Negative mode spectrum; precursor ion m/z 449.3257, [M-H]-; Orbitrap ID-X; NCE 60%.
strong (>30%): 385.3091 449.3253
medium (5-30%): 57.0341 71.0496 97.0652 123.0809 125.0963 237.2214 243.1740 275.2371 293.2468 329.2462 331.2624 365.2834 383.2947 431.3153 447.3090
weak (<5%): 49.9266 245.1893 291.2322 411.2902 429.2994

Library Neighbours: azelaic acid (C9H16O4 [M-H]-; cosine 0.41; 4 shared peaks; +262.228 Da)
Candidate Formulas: C28H47FOS (-0.4 ppm), C21H47N4O4P (-1.1 ppm), C27H46O5 (-3.4 ppm), C28H44F2O2 (+4.5 ppm); 17 CHNOPSFCl formulas within 5 ppm
Formula: C27H46O5
Fragments: 385.3091 C26H41O2-, 331.2624 C22H35O2-, 293.2468 C19H33O2-, 123.0809 C8H11O-, 97.0652 C6H9O-
Smiles: OC1C(CC)C2CC(O)CCC2(C)C2CC(O)C3(C)C(C(C)CC(C)C(=O)O)CCC3C12
